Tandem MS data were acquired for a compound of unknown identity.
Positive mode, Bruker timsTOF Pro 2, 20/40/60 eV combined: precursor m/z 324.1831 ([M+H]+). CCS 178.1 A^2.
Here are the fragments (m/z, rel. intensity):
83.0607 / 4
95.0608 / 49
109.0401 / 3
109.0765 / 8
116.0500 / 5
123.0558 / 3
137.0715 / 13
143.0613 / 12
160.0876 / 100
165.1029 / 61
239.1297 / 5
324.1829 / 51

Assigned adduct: [M+H]+. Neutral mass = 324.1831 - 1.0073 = 323.1758 Da.
Filtering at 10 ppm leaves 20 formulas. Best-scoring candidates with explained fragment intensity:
C15H22FN5O2 +0.2 ppm, 98%
C16H26N3O2P -1.4 ppm, 98%
C18H21N5O +3.8 ppm, 100%
C15H25N5OS -6.7 ppm, 98%
Selected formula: C18H21N5O (error +3.8 ppm, RDBE 11).
My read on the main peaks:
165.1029 C9H13N2O+, loss of C9H9N3
160.0876 C9H10N3+, loss of C9H12N2O
143.0613 C9H7N2+, loss of C9H15N3O
137.0715 C7H9N2O+, loss of C11H13N3
116.0500 C8H6N+, loss of C10H16N4O
109.0765 C6H9N2+, loss of C12H13N3O
95.0608 C5H7N2+, loss of C13H15N3O
83.0607 C4H7N2+, loss of C14H15N3O
These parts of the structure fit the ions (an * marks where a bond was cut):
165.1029 *C1CCCOC1c1cnn(C)c1
160.0876 *Nc1ncnc2c(C)cccc12
143.0613 *c1ncnc2c(C)cccc12
137.0715 *CCOC(*)c1cnn(C)c1
Solution: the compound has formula C18H21N5O and SMILES Cc1cccc2c(NC3CCCOC3c3cnn(C)c3)ncnc12.
